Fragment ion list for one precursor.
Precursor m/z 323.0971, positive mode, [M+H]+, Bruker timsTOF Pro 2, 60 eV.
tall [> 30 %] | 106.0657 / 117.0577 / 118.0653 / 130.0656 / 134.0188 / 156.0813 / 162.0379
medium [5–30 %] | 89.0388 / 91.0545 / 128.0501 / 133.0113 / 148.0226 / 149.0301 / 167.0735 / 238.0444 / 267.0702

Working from [M+H]+: M = 323.0971 - 1.0073 = 322.0898 Da.
Tolerance 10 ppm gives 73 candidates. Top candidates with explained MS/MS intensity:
C15H19N2O2PS -2.1 ppm, 97%
C17H14N4OS +3.1 ppm, 100%
C13H14N4O6 -4.7 ppm, 97%
Selected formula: C17H14N4OS (error +3.1 ppm, RDBE 13).
With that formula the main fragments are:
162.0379 C9H8NS+, loss of C8H7N3O
130.0656 C9H8N+, loss of C8H7N3OS
118.0653 C8H8N+, loss of C9H7N3OS
117.0577 C8H7N+, loss of C9H8N3OS
106.0657 C7H8N+, loss of C10H7N3OS
Matched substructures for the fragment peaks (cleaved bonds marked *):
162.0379 *c1cccc(-c2csc(*)n2)c1
Hence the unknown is C1(=O)CCCN1c1cccc(-c2csc(-c3cnccn3)n2)c1, corresponding to C17H14N4OS.
